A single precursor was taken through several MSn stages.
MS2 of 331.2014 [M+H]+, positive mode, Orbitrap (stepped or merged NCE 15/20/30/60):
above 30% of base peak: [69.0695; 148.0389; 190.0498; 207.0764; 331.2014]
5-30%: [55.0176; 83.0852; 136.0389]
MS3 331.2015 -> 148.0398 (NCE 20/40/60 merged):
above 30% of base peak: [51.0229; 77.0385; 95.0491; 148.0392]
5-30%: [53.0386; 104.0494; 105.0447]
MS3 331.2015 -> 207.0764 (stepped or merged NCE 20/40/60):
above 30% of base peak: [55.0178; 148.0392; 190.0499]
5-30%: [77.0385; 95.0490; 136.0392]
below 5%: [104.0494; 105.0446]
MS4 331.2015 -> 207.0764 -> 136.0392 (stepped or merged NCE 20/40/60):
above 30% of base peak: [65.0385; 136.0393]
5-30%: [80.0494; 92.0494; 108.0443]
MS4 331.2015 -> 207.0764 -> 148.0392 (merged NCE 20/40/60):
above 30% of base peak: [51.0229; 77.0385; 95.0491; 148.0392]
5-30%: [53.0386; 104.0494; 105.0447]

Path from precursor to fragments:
C19H27N2O3+ -(C11H21NO)-> C8H6NO2+
C19H27N2O3+ -(C9H16)-> C10H11N2O3+ -(C3H5NO)-> C7H6NO2+
C19H27N2O3+ -(C9H16)-> C10H11N2O3+ -(C2H5NO)-> C8H6NO2+
1. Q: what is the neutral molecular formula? C19H26N2O3
2. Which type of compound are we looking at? Organoheterocyclic compounds > Benzoxazoles > Benzoxazolones
3. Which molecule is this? 3-(2-oxo-1,3-benzoxazol-3(2H)-yl)-N-(3,3,5-trimethylcyclohexyl)propanamide
4. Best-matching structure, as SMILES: CC1CC(NC(=O)CCn2c(=O)oc3ccccc32)CC(C)(C)C1
